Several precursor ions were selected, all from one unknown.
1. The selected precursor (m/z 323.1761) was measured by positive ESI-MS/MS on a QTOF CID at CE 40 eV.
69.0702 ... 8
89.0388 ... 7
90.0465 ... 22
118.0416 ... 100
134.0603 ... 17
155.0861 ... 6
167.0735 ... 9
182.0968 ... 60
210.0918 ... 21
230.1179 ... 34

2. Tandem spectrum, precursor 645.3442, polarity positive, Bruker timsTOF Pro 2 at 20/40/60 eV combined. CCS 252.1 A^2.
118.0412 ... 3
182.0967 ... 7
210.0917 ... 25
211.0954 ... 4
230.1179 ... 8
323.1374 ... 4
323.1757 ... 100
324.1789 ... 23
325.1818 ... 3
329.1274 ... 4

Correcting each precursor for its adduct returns 322.1688 from 323.1761 as [M+H]+, 322.1685 from 645.3442 as [2M+H]+.
What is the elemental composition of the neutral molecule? C20H22N2O2. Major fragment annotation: from the [M+H]+ precursor, 230.1179 C14H16NO2+, 210.0918 C14H12NO+, 182.0968 C13H12N+, 118.0416 C8H6O+, 90.0465 C7H6+. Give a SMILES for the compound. O=C(Nc1ccccc1)c1ccc(CNC(=O)C2CCCC2)cc1.
